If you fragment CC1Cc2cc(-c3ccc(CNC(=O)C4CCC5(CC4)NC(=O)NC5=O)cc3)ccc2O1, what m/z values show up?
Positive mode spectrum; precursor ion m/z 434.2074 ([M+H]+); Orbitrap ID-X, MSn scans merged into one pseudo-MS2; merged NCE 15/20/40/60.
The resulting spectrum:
intense (above 30% of base peak) | 223.112 [C16H15O+]
moderate (5-30%) | 152.062 [C12H8+], 153.071, 163.054 [C13H7+], 165.070 [C13H9+], 167.085 [C13H11+], 179.086 [C14H11+], 180.093 [C14H12+], 195.076 [C9H11N2O3+], 195.080 [C14H11O+]
faint (below 5%) | 91.054 [C7H7+], 103.054 [C8H7+], 124.076 [C7H10NO+], 138.047, 142.086 [C7H12NO2+], 164.062 [C13H8+], 166.078 [C13H10+], 178.078 [C14H10+], 207.080 [C15H11O+]
